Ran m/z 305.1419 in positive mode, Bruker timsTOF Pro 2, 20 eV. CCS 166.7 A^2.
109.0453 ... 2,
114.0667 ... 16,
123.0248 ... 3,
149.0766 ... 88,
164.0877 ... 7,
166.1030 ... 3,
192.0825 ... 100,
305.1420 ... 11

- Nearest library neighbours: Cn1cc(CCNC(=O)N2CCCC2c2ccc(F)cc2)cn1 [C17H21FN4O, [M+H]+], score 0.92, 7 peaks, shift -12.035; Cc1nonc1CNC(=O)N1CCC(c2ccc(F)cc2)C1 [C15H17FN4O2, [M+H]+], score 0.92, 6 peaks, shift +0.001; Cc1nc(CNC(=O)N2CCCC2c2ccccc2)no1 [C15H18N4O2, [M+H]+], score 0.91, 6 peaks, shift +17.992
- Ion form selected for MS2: [M+H]+
- State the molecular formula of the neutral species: C15H17FN4O2
- Precursor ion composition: C15H18FN4O2+
- Marker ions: 109.0453 = fluorobenzyl
- Give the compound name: 2-(3-fluorophenyl)-N-[(4-methyl-1,2,5-oxadiazol-3-yl)methyl]pyrrolidine-1-carboxamide
- Structure, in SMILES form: Cc1nonc1CNC(=O)N1CCCC1c1cccc(F)c1
